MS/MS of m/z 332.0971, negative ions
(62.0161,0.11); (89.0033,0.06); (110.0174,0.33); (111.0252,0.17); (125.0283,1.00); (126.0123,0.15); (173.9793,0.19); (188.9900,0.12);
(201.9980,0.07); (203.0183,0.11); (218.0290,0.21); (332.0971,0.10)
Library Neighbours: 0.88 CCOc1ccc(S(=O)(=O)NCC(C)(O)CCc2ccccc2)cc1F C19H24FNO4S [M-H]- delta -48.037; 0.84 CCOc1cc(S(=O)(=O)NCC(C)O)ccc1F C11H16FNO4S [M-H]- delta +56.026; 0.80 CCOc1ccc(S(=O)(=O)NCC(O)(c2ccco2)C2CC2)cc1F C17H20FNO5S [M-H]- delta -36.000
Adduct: [M-H]-
Formula: C14H20FNO5S
Groups: alcohol; sulfonamide; benzene ring; aryl fluoride
Smiles: CCOc1ccc(S(=O)(=O)NCC2(O)CCOCC2)cc1F
Instrument: Orbitrap ID-X, MSn scans merged into one pseudo-MS2
Collision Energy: NCE 20/40/45/60 merged
